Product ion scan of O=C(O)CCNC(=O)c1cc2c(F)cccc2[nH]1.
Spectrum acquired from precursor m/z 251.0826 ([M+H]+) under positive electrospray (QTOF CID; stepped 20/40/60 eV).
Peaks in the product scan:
peakList <- data.frame(x = c(107.030, 134.041, 148.056, 162.035, 191.063, 233.073),
  y = c(64, 29, 15, 100, 4, 7))
CCS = 153.7
